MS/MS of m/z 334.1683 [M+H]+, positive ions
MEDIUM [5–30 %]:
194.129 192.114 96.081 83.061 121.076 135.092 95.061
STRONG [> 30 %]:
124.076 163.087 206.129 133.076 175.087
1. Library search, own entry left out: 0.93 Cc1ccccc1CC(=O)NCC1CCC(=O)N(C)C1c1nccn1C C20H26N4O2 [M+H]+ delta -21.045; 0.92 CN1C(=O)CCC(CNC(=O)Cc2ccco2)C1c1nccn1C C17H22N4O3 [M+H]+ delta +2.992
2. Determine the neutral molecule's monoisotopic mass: 333.1601
3. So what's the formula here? C16H20FN5O2
4. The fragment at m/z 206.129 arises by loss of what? C5H5FN2O
5. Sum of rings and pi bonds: 9
6. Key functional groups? amide, lactam, imidazole, aryl fluoride
7. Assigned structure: CN1C(=O)CCC(CNC(=O)c2cc(F)c[nH]2)C1c1nccn1C
8. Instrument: Bruker timsTOF Pro 2
9. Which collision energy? 40 eV
10. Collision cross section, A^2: 178.1
